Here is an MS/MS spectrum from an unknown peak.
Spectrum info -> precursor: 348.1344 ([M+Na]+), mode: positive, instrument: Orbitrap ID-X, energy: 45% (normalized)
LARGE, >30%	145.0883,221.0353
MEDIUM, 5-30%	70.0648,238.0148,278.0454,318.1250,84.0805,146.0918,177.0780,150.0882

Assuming [M+Na]+, what neutral mass results? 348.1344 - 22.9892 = 325.1452 Da.
Filtering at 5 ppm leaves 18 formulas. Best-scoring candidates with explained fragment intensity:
C9H24N7O2PS +0.6 ppm, 81%
C15H23N3O3S -2.6 ppm, 87%
C13H17F2N7O -3.3 ppm, 78%
C15H20FN3O4 +4.3 ppm, 56%
C23H19NO -4.6 ppm, 78%
Fragment-based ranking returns C15H23N3O3S; error = -2.6 ppm, RDBE = 6.
So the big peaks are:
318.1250 C14H21N3NaO2S+, loss of formaldehyde (CH2O)
221.0353 C8H10N2NaO2S+, loss of C7H13NO
150.0882 C7H13NNaO+, loss of C8H10N2O2S
84.0805 C5H10N+, loss of C10H13N2NaO3S; tetrahydropyridinium (piperidine type)
70.0648 C4H8N+, loss of C11H15N2NaO3S
Annotated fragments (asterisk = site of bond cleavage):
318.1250 *C(C)c1nc(CNC(=O)N2CCC3(CCO3)CC2)cs1
221.0353 *C(=O)NCc1csc(C(C)OC)n1
150.0882 *N1CCC2(CCO2)CC1
Match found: C15H23N3O3S / COC(C)c1nc(CNC(=O)N2CCC3(CCO3)CC2)cs1
